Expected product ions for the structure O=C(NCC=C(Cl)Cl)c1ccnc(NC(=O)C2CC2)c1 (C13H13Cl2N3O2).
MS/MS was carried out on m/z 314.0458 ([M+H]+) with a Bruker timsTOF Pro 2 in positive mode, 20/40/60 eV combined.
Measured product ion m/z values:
**large (over 30%)** 246.0201 [C9H10Cl2N3O+] 314.0465 [C13H14Cl2N3O2+]
**medium (5 to 30%)** 296.0358 [C13H12Cl2N3O+] 174.0668 [C9H8N3O+] 94.0532 [C5H6N2+] 120.0564 [C6H6N3+] 108.9612 [C3H3Cl2+] 150.0666 [C7H8N3O+] 146.0719 [C8H8N3+]
**small (up to 5%)** 228.9935 [C9H7Cl2N2O+] 210.0437 [C9H9ClN3O+]
CCS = 178.8
